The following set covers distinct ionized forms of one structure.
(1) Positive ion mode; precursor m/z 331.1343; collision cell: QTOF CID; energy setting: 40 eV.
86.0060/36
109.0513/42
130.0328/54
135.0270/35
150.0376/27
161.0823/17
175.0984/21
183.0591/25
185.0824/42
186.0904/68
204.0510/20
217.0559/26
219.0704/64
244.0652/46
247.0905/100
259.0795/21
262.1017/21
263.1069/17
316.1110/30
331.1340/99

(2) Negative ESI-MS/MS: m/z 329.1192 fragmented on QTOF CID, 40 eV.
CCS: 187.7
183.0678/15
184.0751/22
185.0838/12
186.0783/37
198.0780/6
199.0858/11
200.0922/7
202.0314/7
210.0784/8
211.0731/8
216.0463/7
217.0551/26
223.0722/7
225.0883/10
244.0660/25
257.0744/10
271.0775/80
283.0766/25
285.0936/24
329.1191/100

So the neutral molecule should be 330.1270 from 331.1343 as [M+H]+; 330.1265 from 329.1192 as [M-H]-.
- MolecularFormula: C15H18N6OS
- Assign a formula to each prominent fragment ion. from the [M+H]+ precursor, 316.1110 C14H16N6OS+; 262.1017 C13H16N3OS+; 247.0905 C13H15N2OS+; 244.0652 C11H10N5S+; 86.0060 C3H4NS+
- Any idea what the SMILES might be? Cc1cc(-c2csc(N3CCOCC3)n2)c(C)n1-c1ncn[nH]1
